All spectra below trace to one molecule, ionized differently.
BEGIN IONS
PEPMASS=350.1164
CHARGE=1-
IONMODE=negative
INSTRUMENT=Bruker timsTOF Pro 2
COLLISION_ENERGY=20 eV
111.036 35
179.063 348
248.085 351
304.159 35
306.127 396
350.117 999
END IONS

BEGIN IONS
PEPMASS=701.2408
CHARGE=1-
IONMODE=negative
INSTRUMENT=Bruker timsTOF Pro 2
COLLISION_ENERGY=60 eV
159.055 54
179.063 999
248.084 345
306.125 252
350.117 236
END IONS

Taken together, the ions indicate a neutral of 351.1237 from 350.1164 as [M-H]-, 351.1240 from 701.2408 as [2M-H]-.
Question: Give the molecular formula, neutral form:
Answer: C16H18FN3O5
Question: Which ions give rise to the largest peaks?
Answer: from the [M-H]- precursor, 306.127 C15H17FN3O3-; 248.085 C12H11FN3O2-; 179.063 C9H8FN2O-
Question: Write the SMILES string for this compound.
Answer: O=C(O)CC1COCCN1C(=O)c1cc(N2CCNC2=O)ccc1F
Question: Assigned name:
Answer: 2-{4-[2-fluoro-5-(2-oxoimidazolidin-1-yl)benzoyl]morpholin-3-yl}acetic acid
